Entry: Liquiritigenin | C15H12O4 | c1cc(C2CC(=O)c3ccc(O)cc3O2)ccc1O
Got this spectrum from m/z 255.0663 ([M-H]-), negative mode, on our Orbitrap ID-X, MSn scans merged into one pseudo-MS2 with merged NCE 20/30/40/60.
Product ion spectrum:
up to 5%: 65.0395 [C5H5-] 91.0551 [C7H7-] 117.0344 [C8H5O-]
5 to 30%: 41.0031 [C2HO-] 65.0031 93.0344 [C6H5O-] 153.0192 255.0654 [C15H11O4-]
over 30%: 91.0187 [C6H3O-] 119.0500 [C8H7O-] 135.0086 [C7H3O3-]
